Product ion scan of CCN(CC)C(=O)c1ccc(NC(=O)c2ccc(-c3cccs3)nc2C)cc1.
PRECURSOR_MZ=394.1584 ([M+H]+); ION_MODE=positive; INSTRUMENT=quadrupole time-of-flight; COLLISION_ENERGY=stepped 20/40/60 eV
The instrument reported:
72.0445 3 C3H6NO+
100.0759 2 C5H10NO+
130.0655 3 C9H8N+
140.0500 13 C10H6N+
147.0268 22
173.0300 5 C10H7NS+
174.0378 30 C10H8NS+
176.0435 3
202.0328 100 C11H8NOS+
204.0296 5
321.0690 7 C18H13N2O2S+
394.1589 86 C22H24N3O2S+
Collision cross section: 202.5
